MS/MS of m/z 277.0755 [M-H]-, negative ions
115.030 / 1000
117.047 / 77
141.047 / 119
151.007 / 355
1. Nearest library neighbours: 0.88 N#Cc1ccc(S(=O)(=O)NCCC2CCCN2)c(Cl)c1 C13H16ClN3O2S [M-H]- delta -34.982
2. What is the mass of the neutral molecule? 278.0822
3. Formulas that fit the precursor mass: C11H18O6S (+1.3 ppm), C14H15ClN2O2 (+2.1 ppm), C11H19Cl2F3 (+4.3 ppm), C13H20Cl2O2 (-4.5 ppm); 38 CHNOPSFCl formulas within 10 ppm
4. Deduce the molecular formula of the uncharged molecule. C14H15ClN2O2
5. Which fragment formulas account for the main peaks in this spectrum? 151.007 C7H4ClN2-; 115.030 C7H3N2-
6. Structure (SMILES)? CC1(C(=O)O)CCN(c2c(Cl)cccc2C#N)CC1
7. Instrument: Bruker timsTOF Pro 2
8. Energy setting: 60 eV
9. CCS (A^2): 166.2
